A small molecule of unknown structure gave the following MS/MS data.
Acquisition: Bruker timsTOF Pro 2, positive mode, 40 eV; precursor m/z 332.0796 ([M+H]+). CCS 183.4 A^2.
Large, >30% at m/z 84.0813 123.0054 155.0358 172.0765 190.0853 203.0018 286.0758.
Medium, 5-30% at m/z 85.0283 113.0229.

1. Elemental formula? C13H17NO7S
2. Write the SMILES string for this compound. COC(=O)c1cc(S(=O)(=O)N2CCCCC2C(=O)O)oc1C
